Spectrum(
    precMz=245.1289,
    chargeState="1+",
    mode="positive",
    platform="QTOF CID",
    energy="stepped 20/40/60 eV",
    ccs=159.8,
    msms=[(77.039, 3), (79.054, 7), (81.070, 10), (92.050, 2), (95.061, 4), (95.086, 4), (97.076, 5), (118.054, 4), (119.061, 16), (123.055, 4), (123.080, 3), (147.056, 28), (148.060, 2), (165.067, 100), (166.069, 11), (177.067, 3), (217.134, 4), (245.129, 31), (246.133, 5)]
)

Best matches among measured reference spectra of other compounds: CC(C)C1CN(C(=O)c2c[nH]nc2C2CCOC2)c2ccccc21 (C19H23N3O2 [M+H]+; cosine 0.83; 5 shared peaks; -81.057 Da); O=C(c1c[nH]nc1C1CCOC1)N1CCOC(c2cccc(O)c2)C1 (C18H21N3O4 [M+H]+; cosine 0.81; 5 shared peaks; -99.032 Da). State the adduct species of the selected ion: [M+H-CH3OH]+. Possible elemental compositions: C8H20N8OS (-0.9 ppm), C15H20N2O3 (+1.6 ppm), C12H21FN2O4 (-2.5 ppm); 13 CHNOPSFCl formulas within 10 ppm. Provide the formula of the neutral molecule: C15H20N2O3. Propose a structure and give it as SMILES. COC(=O)c1[nH]c(C)cc1NC(=O)C1C2CCCCC21.
